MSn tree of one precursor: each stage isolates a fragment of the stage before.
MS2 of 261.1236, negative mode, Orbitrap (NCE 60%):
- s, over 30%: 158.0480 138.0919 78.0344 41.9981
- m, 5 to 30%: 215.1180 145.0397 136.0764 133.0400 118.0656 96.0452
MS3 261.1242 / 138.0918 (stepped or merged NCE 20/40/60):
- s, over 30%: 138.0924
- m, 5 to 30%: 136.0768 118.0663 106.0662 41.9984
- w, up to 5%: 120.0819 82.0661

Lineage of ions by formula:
C14H17N2O3-, minus C6H5NO2 gives C8H12NO-
adduct	[M-H]-
formula	C14H18N2O3
smiles	O=C(O)CCC1CCCN(C(=O)c2cccnc2)C1
name	3-[1-(pyridine-3-carbonyl)piperidin-3-yl]propanoic acid
